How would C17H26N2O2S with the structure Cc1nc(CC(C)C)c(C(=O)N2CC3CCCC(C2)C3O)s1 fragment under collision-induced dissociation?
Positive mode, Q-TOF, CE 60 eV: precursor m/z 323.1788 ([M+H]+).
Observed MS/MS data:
(77.039, 77.3)
(79.054, 92.3)
(81.070, 30.4)
(91.055, 30.1)
(95.086, 37.0)
(97.011, 20.8)
(113.030, 100.0)
(124.112, 45.0)
(140.107, 75.8)
(156.084, 78.7)
(164.053, 23.5)
(182.064, 21.8)
Ion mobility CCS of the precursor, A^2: 179.1
